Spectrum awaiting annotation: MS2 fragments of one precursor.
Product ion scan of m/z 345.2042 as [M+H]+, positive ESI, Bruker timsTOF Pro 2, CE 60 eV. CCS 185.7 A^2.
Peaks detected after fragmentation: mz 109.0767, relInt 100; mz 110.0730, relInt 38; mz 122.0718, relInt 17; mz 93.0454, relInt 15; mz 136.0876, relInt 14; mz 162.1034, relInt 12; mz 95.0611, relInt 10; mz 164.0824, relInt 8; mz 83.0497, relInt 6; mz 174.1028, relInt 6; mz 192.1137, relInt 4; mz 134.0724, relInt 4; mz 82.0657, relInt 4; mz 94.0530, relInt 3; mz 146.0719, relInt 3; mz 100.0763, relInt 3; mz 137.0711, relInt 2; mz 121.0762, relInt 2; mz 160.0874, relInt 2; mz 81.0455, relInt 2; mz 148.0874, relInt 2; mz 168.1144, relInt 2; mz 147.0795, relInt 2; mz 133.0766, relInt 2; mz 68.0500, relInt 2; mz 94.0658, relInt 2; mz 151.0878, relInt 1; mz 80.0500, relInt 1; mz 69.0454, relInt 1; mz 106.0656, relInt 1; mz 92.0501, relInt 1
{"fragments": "136.0876 C7H10N3+; 122.0718 C6H8N3+; 110.0730 C5H8N3+; 109.0767 C6H9N2+; 93.0454 C5H5N2+", "formula": "C17H24N6O2", "smiles": "Cc1nccc(NC2COCCC2NC(=O)Cc2cn(C)nc2C)n1"}
